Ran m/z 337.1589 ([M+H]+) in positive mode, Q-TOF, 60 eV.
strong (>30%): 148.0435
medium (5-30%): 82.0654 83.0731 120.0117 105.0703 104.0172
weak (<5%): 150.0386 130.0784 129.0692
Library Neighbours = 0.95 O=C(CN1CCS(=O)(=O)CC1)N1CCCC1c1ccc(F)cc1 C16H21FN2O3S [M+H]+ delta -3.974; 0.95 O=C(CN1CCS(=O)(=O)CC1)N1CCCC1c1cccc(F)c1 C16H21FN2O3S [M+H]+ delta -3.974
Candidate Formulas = C15H18F2N6O (+1.8 ppm), C17H24N2O3S (+2.6 ppm), C20H20F4 (+4.5 ppm); 50 CHNOPSFCl formulas within 10 ppm
Formula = C17H24N2O3S
Groups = amide; sulfone; tertiary amine; benzene ring; pyrrolidine
Smiles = Cc1cccc(C2CCCN2C(=O)CN2CCS(=O)(=O)CC2)c1
